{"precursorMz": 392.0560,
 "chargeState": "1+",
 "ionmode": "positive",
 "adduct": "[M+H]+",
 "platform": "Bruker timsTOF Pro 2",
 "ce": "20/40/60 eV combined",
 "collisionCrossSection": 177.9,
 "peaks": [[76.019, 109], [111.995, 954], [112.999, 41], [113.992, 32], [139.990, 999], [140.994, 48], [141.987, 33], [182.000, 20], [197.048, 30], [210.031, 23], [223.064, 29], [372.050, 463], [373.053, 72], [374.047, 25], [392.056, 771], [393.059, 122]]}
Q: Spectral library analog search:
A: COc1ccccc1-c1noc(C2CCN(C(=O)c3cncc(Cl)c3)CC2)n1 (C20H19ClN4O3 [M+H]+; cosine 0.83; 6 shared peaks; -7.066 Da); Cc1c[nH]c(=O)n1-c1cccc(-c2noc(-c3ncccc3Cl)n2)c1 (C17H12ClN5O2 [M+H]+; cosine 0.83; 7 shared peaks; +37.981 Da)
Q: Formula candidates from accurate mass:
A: C14H13ClF3N5OS (+1.5 ppm), C10H17F3N5O2PS2 (-6.7 ppm), C18H15Cl2F4N (-7.8 ppm); 191 CHNOPSFCl formulas within 10 ppm
Q: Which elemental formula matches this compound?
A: C14H13ClF3N5OS
Q: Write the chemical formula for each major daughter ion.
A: 372.050 C14H13ClF2N5OS+; 139.990 C6H3ClNO+; 111.995 C5H3ClN+
Q: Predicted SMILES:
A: N1(C(=O)c2cncc(Cl)c2)CCCN(c2nnc(C(F)(F)F)s2)CC1
Q: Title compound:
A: 1-(5-chloropyridine-3-carbonyl)-4-[5-(trifluoromethyl)-1,3,4-thiadiazol-2-yl]-1,4-diazepane
